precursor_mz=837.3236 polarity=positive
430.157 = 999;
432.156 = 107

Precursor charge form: [2M+Na]+
What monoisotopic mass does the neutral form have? 407.1667
What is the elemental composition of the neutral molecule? C23H25N3O2S
MS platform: Bruker timsTOF Pro 2
Which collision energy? stepped 20/40/60 eV
Collision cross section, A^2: 275.3
